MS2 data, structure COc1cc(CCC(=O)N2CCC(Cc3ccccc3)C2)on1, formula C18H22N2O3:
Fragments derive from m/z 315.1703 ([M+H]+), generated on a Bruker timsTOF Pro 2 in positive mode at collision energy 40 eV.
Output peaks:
Big peaks (>30%)	91.0547; 112.0399; 117.0707; 126.0559; 145.1022; 162.1281
Mid-size peaks (5-30%)	84.0442; 94.0294; 98.0602; 105.0704; 115.0545; 122.0238; 128.0620; 130.0779; 136.0411; 143.0880
